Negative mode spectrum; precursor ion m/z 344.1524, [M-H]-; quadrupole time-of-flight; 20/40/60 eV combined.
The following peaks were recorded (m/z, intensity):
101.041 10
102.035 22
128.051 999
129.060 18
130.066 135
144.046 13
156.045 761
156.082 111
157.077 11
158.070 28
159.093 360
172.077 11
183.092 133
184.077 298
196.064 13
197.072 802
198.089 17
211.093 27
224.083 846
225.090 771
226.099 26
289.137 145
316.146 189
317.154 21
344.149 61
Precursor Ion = C20H18N5O-
Fragments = 225.090 C13H11N3O-; 224.083 C13H10N3O-; 159.093 C10H11N2-; 156.045 C10H6NO-; 130.066 C9H8N-; 128.051 C9H6N-
Formula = C20H19N5O
Smiles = CC(C)(C#N)c1ccc(NC(=O)c2cn(Cc3ccccc3)nn2)cc1
Name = 1-benzyl-N-[4-(1-cyano-1-methylethyl)phenyl]-1H-1,2,3-triazole-4-carboxamide
